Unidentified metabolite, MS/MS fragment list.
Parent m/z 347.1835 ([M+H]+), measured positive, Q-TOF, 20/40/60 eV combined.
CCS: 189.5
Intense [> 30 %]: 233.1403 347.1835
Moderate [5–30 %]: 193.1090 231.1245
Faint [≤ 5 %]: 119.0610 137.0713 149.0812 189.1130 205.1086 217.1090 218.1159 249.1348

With [M+H]+ as the ion type, we get M = 347.1835 - 1.0073 = 346.1762.
Tolerance 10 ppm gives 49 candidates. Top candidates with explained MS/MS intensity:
C16H22N6O3 +2.6 ppm, 100%
C14H19FN10 -4.6 ppm, 100%
C10H23N10O2P +5.5 ppm, 100%
C11H20F2N10O -7.9 ppm, 99%
Fragment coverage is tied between C16H22N6O3 and C14H19FN10; the assignment is C16H22N6O3 (+2.6 ppm, RDBE 9).
Which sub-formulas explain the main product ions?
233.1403 C12H17N4O+, loss of C4H6N2O2
231.1245 C12H15N4O+, loss of C4H8N2O2
193.1090 C9H13N4O+, loss of C7H10N2O2
189.1130 C10H13N4+, loss of C6H10N2O3
137.0713 C7H9N2O+, loss of C9H14N4O2
Spectrum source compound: Cn1cc(OC2CN(c3cc(N4CCOCC4)ncn3)CC2O)cn1, C16H22N6O3.
Why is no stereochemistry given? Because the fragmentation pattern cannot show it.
